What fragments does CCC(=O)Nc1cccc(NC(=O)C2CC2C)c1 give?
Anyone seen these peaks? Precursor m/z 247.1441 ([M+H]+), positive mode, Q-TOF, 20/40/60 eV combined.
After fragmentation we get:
up to 5% at m/z 107.0615	163.0872	173.1076	192.1022.
5 to 30% at m/z 83.0500	108.0686	135.0560	148.0763.
over 30% at m/z 92.0502	109.0767	165.1030	191.0822	191.1187	229.1345	247.1446.
